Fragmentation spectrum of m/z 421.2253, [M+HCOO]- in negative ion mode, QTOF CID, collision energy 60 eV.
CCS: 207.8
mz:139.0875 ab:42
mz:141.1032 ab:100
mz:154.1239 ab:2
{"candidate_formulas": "C20H29FN4O2 (-0.9 ppm), C21H33N2O2P (-2.3 ppm), C15H32N6O3S (+3.8 ppm); 38 CHNOPSFCl formulas within 10 ppm", "formula": "C20H29FN4O2", "name": "3-acetamido-N-{1-[(4-fluorophenyl)methyl]piperidin-4-yl}piperidine-1-carboxamide", "smiles": "CC(=O)NC1CCCN(C(=O)NC2CCN(Cc3ccc(F)cc3)CC2)C1"}
